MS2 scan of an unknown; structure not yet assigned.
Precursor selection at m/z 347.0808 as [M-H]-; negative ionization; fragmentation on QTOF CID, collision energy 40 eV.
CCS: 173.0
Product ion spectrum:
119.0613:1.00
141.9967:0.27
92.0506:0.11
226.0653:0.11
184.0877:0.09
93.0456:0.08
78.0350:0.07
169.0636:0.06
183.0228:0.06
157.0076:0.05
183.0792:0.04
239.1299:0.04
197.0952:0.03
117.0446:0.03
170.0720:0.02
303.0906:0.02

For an [M-H]- ion, the uncharged species has mass 347.0808 + 1.0073 = 348.0881 Da.
Mass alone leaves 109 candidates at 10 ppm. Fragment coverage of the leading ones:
C12H14F2N4O6 -0.2 ppm, 98%
C10H17ClN8O2S -0.8 ppm, 98%
C15H16N4O4S -3.3 ppm, 100%
Scoring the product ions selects C15H16N4O4S (mass error -3.3 ppm, RDBE 10).
Fragment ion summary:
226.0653 C9H12N3O2S-, loss of C6H3NO2
183.0228 C7H7N2O2S-, loss of C8H8N2O2
157.0076 C5H5N2O2S-, loss of C10H10N2O2
141.9967 C5H4NO2S-, loss of C10H11N3O2
119.0613 C7H7N2-, loss of C8H8N2O4S
93.0456 C5H5N2-, loss of C10H10N2O4S
78.0350 C5H4N-, loss of C10H11N3O4S
Q: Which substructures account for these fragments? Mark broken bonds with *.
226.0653 *N1CCN(S(=O)(=O)c2cccnc2)CC1
157.0076 *N(*)S(=O)(=O)c1cccnc1
141.9967 *S(=O)(=O)c1cccnc1
78.0350 *c1cccnc1
Top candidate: 6-[4-(pyridine-3-sulfonyl)piperazin-1-yl]pyridine-2-carboxylic acid, C15H16N4O4S, SMILES O=C(O)c1cccc(N2CCN(S(=O)(=O)c3cccnc3)CC2)n1
